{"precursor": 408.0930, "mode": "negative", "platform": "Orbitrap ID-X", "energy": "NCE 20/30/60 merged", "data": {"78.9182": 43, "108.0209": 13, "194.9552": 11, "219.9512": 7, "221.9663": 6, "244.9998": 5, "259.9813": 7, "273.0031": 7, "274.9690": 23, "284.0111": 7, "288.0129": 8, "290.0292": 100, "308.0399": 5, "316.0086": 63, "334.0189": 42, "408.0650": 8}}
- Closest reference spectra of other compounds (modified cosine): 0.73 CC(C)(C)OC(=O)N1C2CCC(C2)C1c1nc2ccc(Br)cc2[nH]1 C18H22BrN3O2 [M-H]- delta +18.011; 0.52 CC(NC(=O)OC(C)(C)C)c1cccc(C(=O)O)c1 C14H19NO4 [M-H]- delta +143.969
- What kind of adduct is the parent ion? [M-H]-
- What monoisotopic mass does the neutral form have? 409.1001
- Which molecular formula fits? C18H24BrN3O3
- Fragment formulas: 316.0086 C14H11BrN3O-; 290.0292 C13H13BrN3-; 78.9182 Br-
- Any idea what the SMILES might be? CC(C)(C)OC(=O)N1C2CCC(C2)C1C(=O)Nc1ccc(Br)cc1N
